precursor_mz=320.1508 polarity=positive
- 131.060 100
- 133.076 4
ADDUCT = [M+H]+
FORMULA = C18H17N5O
FRAGMENTS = 133.076 C8H9N2+; 131.060 C8H7N2+
SMILES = Cc1nc2ccccc2n1Cc1nc2ccccc2n1CC(N)=O
INSTRUMENT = Orbitrap ID-X
COLLISION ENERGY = NCE 60
